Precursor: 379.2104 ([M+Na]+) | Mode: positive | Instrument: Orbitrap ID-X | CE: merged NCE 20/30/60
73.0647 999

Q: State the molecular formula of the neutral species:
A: C20H28N4O2
Q: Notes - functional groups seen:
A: amide; piperidine; pyrimidine
Q: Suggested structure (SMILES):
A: N1(C(=O)C2CCCCC2)CC(C(=O)N2CCC(c3ccncn3)CC2)C1
